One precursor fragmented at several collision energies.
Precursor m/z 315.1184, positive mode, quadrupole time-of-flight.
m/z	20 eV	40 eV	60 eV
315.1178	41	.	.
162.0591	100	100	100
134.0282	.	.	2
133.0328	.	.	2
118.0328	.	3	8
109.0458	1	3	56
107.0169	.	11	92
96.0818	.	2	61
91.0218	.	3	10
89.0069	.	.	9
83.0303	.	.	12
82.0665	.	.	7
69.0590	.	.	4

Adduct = [M+H]+
Formula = C14H19FN2O3S
Smiles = O=C(CN1CCCS(=O)(=O)CC1)NCc1ccccc1F
